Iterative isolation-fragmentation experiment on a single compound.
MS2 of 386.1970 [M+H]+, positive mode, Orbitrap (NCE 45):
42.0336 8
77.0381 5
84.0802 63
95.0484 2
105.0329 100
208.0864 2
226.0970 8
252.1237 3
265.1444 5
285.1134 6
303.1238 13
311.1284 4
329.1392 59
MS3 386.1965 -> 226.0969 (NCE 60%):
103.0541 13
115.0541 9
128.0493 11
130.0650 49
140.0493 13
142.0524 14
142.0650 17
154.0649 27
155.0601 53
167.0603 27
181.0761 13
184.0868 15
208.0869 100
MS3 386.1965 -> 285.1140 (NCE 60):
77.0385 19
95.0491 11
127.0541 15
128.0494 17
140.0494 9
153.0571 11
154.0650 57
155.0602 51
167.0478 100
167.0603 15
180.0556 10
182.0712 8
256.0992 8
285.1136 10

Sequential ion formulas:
C23H24N5O+ -(C5H11NO)-> C18H13N4+
Neutral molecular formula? C23H23N5O. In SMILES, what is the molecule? Cc1ccc2nc(N3CCN(C)CC3)c(-c3noc(-c4ccccc4)n3)cc2c1.
